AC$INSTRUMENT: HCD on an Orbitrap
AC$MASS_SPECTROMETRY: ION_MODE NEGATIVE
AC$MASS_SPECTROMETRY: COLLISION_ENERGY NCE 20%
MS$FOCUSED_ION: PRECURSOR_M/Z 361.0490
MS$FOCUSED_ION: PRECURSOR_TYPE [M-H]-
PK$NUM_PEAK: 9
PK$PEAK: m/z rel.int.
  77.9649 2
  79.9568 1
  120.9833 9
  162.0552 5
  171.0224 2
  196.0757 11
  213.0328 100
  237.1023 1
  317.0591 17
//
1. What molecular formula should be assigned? C16H14N2O6S
2. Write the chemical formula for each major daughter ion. 317.0591 C15H13N2O4S-; 213.0328 C8H9N2O3S-; 196.0757 C13H10NO-
3. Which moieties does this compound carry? carboxylic acid; amide; sulfonamide; benzene ring
4. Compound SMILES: c1cc(S(=O)(=O)NC(C)=O)ccc1NC(=O)c1ccccc1C(=O)O
5. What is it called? Phthalylsulfacetamide
